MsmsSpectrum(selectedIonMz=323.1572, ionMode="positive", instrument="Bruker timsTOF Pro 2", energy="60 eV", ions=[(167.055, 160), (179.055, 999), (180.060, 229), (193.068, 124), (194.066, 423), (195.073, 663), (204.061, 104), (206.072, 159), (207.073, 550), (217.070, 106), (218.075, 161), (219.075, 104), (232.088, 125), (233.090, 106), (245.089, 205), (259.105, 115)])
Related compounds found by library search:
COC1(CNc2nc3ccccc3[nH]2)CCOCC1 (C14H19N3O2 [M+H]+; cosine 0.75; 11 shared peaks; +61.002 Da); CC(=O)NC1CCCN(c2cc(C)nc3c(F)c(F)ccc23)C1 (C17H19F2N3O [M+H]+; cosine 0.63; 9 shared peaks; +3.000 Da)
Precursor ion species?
[M+H]+
Neutral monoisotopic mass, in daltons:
322.1493
Assigned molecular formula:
C17H20F2N2O2
Give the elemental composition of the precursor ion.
C17H21F2N2O2+
Main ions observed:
259.105 C15H13F2N2+; 245.089 C14H11F2N2+; 233.090 C13H11F2N2+; 217.070 C13H9F2N+; 207.073 C11H9F2N2+; 195.073 C10H9F2N2+; 194.066 C10H8F2N2+; 179.055 C10H7F2N+
What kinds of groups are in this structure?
methoxy, benzene ring, pyridine, aryl fluoride
Assigned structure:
C1(CNc2cc(C)nc3c(F)c(F)ccc23)(OC)CCOCC1
